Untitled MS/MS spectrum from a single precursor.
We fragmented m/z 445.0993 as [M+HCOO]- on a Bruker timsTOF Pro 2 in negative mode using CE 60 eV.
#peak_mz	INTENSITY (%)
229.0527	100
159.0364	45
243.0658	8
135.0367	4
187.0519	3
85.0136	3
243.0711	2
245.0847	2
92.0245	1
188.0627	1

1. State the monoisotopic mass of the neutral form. 400.1005
2. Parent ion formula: C20H18FN4O5S-
3. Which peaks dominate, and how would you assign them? 229.0527 C11H6FN4O-
4. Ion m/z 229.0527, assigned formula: C11H6FN4O-
5. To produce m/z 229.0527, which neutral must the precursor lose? C9H12O4S
6. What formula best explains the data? C19H17FN4O3S
7. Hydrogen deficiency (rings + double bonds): 13
8. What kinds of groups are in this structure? alcohol, benzene ring, thiophene, pyrazole, pyrimidine, aryl fluoride
9. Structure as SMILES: O=c1c2cnn(-c3ccc(F)cc3)c2ncn1CC(O)COCc1cccs1
